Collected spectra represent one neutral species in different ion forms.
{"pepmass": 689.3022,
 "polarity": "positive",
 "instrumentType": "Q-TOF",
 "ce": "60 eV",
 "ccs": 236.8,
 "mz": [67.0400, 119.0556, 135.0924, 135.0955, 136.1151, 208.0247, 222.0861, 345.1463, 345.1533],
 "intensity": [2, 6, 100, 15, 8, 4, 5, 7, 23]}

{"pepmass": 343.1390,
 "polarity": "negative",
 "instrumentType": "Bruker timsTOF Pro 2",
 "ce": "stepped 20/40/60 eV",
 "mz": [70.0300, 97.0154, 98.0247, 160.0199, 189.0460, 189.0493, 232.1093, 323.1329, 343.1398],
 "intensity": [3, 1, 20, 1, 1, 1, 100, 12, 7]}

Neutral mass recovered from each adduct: 344.1475 from 689.3022 as [2M+H]+, 344.1463 from 343.1390 as [M-H]-.
formula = C15H19F3N4O2
fragments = from the [M-H]- precursor, 323.1329 C15H17F2N4O2-, 232.1093 C12H14N3O2-, 98.0247 C4H4NO2-
smiles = Cn1ncc2c1CCCC2NC(=O)C1CC(=O)N(CC(F)(F)F)C1
name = N-(1-methyl-4,5,6,7-tetrahydro-1H-indazol-4-yl)-5-oxo-1-(2,2,2-trifluoroethyl)pyrrolidine-3-carboxamide
